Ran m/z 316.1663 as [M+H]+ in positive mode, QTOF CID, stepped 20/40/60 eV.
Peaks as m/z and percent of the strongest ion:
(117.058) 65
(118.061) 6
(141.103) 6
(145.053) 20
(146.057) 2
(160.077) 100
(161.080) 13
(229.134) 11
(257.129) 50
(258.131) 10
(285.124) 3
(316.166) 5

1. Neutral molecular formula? C17H21N3O3
2. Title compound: 1-[2-(5-methoxy-1H-indol-1-yl)acetyl]-N-methylpyrrolidine-2-carboxamide
3. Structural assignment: CNC(=O)C1CCCN1C(=O)Cn1ccc2cc(OC)ccc21
